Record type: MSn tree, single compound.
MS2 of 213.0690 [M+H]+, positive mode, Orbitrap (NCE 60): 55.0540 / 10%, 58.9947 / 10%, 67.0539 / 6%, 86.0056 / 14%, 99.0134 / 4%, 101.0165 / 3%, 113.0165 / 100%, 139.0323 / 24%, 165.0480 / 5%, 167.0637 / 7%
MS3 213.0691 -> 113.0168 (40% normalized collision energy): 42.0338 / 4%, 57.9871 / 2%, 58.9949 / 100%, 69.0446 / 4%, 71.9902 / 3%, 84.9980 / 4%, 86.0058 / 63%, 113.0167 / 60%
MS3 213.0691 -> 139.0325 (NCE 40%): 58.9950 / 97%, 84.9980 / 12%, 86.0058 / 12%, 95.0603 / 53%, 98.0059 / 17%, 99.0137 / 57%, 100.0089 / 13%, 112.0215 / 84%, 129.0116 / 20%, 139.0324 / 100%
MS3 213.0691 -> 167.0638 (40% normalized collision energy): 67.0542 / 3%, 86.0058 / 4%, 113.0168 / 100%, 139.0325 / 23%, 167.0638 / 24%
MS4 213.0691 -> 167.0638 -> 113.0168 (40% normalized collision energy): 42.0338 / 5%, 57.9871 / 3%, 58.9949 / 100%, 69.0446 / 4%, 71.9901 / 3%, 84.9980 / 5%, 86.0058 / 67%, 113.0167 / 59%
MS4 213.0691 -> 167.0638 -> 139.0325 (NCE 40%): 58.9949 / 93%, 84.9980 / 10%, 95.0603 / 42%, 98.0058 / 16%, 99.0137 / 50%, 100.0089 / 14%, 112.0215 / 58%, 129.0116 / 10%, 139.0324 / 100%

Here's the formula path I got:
C9H13N2O2S+ -(C5H8O2)-> C4H5N2S+
C9H13N2O2S+ -(C3H6O2)-> C6H7N2S+
C9H13N2O2S+ -(CH2O2)-> C8H11N2S+ -(C4H6)-> C4H5N2S+
C9H13N2O2S+ -(CH2O2)-> C8H11N2S+ -(C2H4)-> C6H7N2S+
Formula	C9H12N2O2S
Smiles	O=C(O)C1CCN(c2nccs2)CC1
